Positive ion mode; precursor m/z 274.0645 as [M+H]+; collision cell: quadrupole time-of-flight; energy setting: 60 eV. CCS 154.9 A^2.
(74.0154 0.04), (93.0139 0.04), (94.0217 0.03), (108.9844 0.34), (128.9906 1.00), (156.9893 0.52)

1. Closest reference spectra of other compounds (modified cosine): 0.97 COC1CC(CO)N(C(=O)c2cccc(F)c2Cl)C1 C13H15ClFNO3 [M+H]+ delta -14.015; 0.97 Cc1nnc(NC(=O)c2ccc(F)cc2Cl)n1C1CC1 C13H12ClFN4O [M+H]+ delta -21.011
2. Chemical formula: C12H13ClFNO3
3. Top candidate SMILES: CCN(CCC(=O)O)C(=O)c1cc(Cl)ccc1F
